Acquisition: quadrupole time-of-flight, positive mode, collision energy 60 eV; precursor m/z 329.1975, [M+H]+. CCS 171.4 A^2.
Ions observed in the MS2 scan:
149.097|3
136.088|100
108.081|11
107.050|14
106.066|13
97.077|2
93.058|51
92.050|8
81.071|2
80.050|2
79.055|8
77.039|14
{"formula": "C18H24N4O2", "smiles": "CCCOc1cccc(CC(=O)NC2CCc3nnn(C)c3C2)c1"}
